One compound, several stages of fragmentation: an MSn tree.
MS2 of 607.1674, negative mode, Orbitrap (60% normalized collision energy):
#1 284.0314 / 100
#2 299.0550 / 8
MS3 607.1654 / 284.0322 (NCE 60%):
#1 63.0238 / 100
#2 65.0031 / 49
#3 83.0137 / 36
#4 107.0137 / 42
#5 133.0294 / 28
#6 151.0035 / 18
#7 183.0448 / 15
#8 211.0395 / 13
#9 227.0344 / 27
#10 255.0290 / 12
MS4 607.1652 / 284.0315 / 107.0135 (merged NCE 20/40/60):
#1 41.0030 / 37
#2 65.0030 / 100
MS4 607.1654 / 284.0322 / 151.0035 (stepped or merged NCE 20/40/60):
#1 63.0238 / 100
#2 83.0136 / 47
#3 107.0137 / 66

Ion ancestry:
C28H31O15-, minus C13H23O9 gives C15H8O6-, minus C9H5O4 gives C6H3O2-
{"adduct": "[M-H]-", "formula": "C28H32O15", "smiles": "COc1ccc(-c2cc(=O)c3c(O)cc(OC4OC(COC5OC(C)C(O)C(O)C5O)C(O)C(O)C4O)cc3o2)cc1O", "name": "diosmin", "reported_from": "Citrus reticulata, Citrus deliciosa and 19 more"}
